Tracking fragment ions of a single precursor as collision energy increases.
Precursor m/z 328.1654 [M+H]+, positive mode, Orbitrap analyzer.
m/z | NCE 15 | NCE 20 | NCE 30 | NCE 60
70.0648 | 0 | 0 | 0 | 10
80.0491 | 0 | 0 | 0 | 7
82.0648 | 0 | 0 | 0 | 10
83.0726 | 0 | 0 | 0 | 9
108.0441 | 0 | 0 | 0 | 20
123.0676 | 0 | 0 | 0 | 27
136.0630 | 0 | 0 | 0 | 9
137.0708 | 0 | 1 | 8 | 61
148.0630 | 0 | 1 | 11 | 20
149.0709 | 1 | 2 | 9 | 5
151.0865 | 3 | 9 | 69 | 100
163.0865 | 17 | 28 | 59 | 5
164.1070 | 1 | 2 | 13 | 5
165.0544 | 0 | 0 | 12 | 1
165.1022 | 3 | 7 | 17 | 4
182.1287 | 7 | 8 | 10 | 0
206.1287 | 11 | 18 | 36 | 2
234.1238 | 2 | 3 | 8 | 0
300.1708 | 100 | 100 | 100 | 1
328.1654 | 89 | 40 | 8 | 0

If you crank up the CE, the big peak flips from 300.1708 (C17H22N3O2+) to 151.0865 (C8H11N2O+).
Q: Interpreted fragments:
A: 300.1708 C17H22N3O2+, 206.1287 C11H16N3O+, 165.1022 C9H13N2O+, 164.1070 C10H14NO+, 163.0865 C9H11N2O+, 151.0865 C8H11N2O+, 148.0630 C8H8N2O+, 137.0708 C7H9N2O+
Q: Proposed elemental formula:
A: C18H21N3O3
Q: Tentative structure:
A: COc1cc(N2CCN(CCOc3ccccc3)CC2=O)ccn1
